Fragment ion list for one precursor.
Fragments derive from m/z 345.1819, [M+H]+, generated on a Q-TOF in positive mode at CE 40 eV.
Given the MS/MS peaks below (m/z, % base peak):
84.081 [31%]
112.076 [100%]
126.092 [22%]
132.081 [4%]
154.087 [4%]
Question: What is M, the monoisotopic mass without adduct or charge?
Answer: 344.1736
Question: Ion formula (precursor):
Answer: C19H25N2O4+
Question: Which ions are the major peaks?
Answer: 126.092 C7H12NO+, 112.076 C6H10NO+, 84.081 C5H10N+
Question: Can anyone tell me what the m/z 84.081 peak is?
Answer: C5H10N+
Question: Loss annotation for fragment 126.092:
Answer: C12H13NO3
Question: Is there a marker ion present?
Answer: 84.081 = tetrahydropyridinium (piperidine type)
Question: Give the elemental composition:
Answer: C19H24N2O4
Question: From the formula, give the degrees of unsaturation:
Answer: 9
Question: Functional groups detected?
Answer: ester, amide, methoxy, benzene ring, piperidine
Question: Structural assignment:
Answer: COC(=O)C1CCN(C(=O)C2CCCN(C(C)=O)C2)c2ccccc21
